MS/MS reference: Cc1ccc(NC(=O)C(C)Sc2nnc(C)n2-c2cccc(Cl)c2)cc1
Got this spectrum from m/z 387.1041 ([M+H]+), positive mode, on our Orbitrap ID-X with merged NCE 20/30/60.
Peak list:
# M/Z,Relative
42.0336,0.209
83.0600,0.088
117.0696,0.027
119.0725,0.045
127.0179,0.070
134.0960,0.190
142.9713,0.040
152.0256,0.039
162.0915,0.027
167.0368,0.072
194.0476,0.037
226.0199,0.383
252.0353,0.428
280.0304,1.000
387.1035,0.237
